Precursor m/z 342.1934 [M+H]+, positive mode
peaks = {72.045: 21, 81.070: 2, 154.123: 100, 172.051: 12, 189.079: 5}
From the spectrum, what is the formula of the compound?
C18H23N5O2
Label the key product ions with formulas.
189.079 C9H9N4O+, 172.051 C9H6N3O+, 154.123 C9H16NO+, 72.045 C3H6NO+
Translate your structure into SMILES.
CN(C)C(=O)C1CCCC(NC(=O)c2ncn(-c3ccccc3)n2)C1
State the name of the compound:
N-[3-(dimethylcarbamoyl)cyclohexyl]-1-phenyl-1H-1,2,4-triazole-3-carboxamide
MS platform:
Bruker timsTOF Pro 2
CE:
40 eV
Collision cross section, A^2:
186.8
